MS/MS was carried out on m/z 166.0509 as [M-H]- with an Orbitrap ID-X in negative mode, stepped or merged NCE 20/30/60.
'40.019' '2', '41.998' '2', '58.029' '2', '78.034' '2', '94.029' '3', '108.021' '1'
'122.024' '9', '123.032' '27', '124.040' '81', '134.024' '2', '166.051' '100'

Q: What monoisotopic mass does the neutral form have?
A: 167.0582
Q: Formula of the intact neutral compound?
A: C8H9NO3
Q: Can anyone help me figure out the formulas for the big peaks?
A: 124.040 C6H6NO2-; 123.032 C6H5NO2-; 122.024 C6H4NO2-
Q: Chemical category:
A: Benzene and substituted derivatives / Anilides
Q: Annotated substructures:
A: amide, phenol, benzene ring
Q: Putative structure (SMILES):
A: CC(=O)Nc1ccc(O)c(O)c1
Q: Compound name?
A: 3-Hydroxyacetaminophen
